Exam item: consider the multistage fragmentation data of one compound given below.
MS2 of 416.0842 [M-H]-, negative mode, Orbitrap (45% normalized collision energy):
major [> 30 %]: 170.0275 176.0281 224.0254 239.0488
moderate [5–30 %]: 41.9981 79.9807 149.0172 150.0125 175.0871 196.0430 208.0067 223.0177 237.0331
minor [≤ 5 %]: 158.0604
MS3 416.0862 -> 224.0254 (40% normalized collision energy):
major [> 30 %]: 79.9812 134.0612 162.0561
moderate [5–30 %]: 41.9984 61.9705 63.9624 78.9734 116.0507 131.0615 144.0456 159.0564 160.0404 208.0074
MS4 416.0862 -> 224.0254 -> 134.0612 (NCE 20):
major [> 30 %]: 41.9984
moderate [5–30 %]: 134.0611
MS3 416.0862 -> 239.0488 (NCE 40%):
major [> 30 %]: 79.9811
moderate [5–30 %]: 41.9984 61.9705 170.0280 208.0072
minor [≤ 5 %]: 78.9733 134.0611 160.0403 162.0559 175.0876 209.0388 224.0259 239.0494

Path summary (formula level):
C18H18N5O3S2- -(C8H7N3S)-> C10H11N2O3S-
- Which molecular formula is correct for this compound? C18H19N5O3S2
- Report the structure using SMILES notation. Cc1ccc(S(N)(=O)=O)cc1C(=O)N1CCN(c2ncnc3sccc23)CC1
